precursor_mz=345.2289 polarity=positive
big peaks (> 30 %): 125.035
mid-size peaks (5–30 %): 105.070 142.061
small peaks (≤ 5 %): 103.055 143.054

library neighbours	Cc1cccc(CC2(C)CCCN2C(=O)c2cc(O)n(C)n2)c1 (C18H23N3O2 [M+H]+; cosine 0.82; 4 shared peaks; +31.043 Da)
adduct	[M+H]+
candidate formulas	C12H28N10S (-0.8 ppm), C19H28N4O2 (+1.2 ppm), C16H29FN4O3 (-2.2 ppm), C16H32ClF3N2 (+2.9 ppm), C18H32O6 (+5.0 ppm); 23 CHNOPSFCl formulas within 10 ppm
formula	C19H28N4O2
fragments	142.061 C5H8N3O2+; 125.035 C5H5N2O2+; 105.070 C8H9+
smiles	C(C)C(CC)(CNC(=O)c1cc(O)n(C)n1)NC(C)c1ccccc1
name	N-{2-ethyl-2-[(1-phenylethyl)amino]butyl}-5-hydroxy-1-methyl-1H-pyrazole-3-carboxamide
instrument	Bruker timsTOF Pro 2
collision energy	40 eV
ccs	188.3
